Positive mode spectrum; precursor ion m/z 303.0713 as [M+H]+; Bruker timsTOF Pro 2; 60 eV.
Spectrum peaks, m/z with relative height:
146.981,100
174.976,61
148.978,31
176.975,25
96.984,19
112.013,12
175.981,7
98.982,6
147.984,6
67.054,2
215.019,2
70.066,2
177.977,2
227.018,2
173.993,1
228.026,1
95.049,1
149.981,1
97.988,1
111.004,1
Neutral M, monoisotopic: 302.0634. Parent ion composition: C13H14ClF2N2O2+. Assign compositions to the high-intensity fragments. 174.976 C7H2ClF2O+, 146.981 C6H2ClF2+, 112.013 C6H2F2+. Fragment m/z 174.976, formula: C7H2ClF2O+. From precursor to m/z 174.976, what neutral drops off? C6H12N2O. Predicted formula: C13H13ClF2N2O2. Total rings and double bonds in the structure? 7. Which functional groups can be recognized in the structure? amide; lactam; benzene ring; aryl fluoride; aryl chloride. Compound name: 4-chloro-2,5-difluoro-N-{[(2R)-6-oxopiperidin-2-yl]methyl}benzamide. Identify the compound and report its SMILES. O=C1CCCC(CNC(=O)c2cc(F)c(Cl)cc2F)N1.
